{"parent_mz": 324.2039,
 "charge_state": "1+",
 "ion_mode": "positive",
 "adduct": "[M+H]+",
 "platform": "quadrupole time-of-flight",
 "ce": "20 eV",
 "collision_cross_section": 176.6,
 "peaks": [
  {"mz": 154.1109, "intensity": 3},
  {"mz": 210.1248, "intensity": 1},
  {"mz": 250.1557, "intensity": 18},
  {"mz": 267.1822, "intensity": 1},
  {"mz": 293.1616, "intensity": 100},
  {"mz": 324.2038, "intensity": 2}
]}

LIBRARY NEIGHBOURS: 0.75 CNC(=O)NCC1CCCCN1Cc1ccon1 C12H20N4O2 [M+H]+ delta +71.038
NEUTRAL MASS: 323.1957
CANDIDATE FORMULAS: C15H25N5O3 (+2.7 ppm), C14H30ClN3O3 (-2.9 ppm), C13H27F2N5S (+3.4 ppm), C13H22FN9 (-4.9 ppm), C20H25N3O (-9.7 ppm); 15 CHNOPSFCl formulas within 10 ppm
FORMULA: C15H25N5O3
SMILES: CNC(=O)NC(=O)CCCN1CCN(Cc2cc(C)no2)CC1
